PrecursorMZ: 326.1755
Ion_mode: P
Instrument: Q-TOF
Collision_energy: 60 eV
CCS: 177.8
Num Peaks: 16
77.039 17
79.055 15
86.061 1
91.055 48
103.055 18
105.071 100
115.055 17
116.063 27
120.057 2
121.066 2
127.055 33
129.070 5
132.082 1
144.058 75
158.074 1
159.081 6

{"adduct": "[M+H]+", "neutral_mass": "325.1678", "fragments": "144.058 C10H8O+, 127.055 C10H7+, 116.063 C9H8+, 115.055 C9H7+, 105.071 C8H9+, 103.055 C8H7+, 91.055 C7H7+, 77.039 C6H5+", "formula": "C20H23NO3", "groups": "amide; alcohol; methoxy; benzene ring; pyrrolidine", "smiles": "COc1cccc(C2CC(O)CN2C(=O)CCc2ccccc2)c1"}
